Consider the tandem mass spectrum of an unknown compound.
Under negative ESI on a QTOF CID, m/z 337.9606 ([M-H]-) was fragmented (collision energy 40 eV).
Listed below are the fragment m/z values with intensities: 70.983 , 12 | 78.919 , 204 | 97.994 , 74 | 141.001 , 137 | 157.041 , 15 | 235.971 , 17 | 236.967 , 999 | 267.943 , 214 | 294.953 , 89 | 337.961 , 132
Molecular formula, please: C12H10BrN3O2S. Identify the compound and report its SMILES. Cc1cc(Br)cc(C(=O)Nc2ncc(C(N)=O)s2)c1.
